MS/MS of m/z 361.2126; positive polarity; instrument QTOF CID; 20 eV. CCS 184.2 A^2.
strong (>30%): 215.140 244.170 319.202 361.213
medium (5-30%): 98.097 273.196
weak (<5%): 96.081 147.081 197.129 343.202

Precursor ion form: [M+H]+. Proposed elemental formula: C20H28N2O4. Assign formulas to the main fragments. 319.202 C18H27N2O3+, 244.170 C16H22NO+, 215.140 C10H19N2O3+. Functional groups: carboxylic acid, amide, benzene ring. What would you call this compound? 2-{N-[1-(4-phenylbutanoyl)azepan-4-yl]acetamido}acetic acid. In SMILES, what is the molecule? CC(=O)N(CC(=O)O)C1CCCN(C(=O)CCCc2ccccc2)CC1.
